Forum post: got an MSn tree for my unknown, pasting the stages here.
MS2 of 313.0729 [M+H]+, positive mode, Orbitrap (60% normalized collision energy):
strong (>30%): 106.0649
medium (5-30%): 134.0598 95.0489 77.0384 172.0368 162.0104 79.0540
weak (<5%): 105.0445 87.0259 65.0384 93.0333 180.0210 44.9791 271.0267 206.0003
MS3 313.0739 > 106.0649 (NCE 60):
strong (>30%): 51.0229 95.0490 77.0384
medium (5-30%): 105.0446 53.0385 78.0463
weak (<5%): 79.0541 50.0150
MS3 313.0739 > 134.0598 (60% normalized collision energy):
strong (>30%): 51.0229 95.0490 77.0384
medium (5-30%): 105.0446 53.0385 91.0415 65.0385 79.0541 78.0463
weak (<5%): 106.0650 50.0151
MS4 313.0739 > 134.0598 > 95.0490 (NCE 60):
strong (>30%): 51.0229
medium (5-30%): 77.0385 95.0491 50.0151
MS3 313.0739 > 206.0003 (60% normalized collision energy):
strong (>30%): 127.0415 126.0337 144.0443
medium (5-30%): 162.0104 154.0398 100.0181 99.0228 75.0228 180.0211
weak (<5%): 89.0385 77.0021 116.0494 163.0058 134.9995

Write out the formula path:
C17H14ClN2O2+ -(C10H6ClNO2)-> C7H8N+
C17H14ClN2O2+ -(C9H6ClNO)-> C8H8NO+ -(C2HN)-> C6H7O+
C17H14ClN2O2+ -(C7H9N)-> C10H5ClNO2+
{"formula": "C17H13ClN2O2", "smiles": "CN(C(=O)Oc1ccc(Cl)c2cccnc12)c1ccccc1"}
